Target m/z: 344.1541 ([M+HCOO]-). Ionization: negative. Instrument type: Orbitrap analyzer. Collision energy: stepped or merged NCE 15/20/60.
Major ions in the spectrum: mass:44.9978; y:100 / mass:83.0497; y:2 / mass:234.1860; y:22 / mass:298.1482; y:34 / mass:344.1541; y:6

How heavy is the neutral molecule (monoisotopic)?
299.1555
Which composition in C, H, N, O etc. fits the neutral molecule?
C15H25NO3S
Putative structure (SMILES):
C1CCCC(C(CC)NC(=O)CC2C=CS(=O)(=O)C2)C1
